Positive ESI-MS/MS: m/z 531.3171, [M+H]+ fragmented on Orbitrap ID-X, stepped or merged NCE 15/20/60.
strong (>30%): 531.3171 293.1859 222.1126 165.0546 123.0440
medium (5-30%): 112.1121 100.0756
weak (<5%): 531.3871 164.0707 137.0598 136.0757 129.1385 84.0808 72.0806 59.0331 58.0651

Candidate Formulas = C21H45ClF2N8OS (+0.9 ppm), C28H42N4O6 (-1.2 ppm), C21H39F5N8O2 (-3.4 ppm), C24H49F2N2O4PS (-3.9 ppm), C24H46N6O3S2 (+4.8 ppm); 89 CHNOPSFCl formulas within 5 ppm
Formula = C28H42N4O6
Precursor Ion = C28H43N4O6+
Fragments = 293.1859 C16H25N2O3+, 222.1126 C12H16NO3+, 165.0546 C9H9O3+, 123.0440 C7H7O2+, 112.1121 C7H14N+, 100.0756 C5H10NO+, 58.0651 C3H8N+
Class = Benzenoids / Phenols
Groups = amide; phenol; secondary amine; benzene ring
Smiles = Oc1ccc(CCC(=O)NCCCNCCCCNCCCNC(=O)CCc2ccc(O)c(O)c2)cc1O
Name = Kukoamine A
